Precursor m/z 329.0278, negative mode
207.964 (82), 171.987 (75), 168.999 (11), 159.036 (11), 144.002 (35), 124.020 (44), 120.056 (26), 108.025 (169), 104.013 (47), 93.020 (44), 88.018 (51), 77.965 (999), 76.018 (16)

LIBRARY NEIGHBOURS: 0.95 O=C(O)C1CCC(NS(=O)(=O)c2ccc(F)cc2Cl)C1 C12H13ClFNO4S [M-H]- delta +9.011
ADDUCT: [M-H]-
NEUTRAL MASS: 330.0354
FORMULA: C12H12ClFN4O2S
FRAGMENTS: 207.964 C6H4ClFNO2S-, 171.987 C6H3FNO2S-, 93.020 C3HN4-, 77.965 NO2S-
RDBE: 8
GROUPS: sulfonamide, benzene ring, aryl fluoride, aryl chloride
SMILES: O=S(=O)(NC1(c2nnc[nH]2)CCC1)c1ccc(F)cc1Cl
INSTRUMENT: Bruker timsTOF Pro 2
COLLISION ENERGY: 60 eV
CCS: 164.7
